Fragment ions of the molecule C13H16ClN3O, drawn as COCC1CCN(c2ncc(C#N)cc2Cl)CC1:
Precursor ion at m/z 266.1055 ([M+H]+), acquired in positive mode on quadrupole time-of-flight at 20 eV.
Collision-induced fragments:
m/z 166.0174; 23 = C7H5ClN3+ / 180.0330; 21 = C8H7ClN3+ / 206.0486; 2 = C10H9ClN3+ / 234.0798; 100 = C12H13ClN3+ / 266.1065; 30 = C13H17ClN3O+
CCS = 156.0
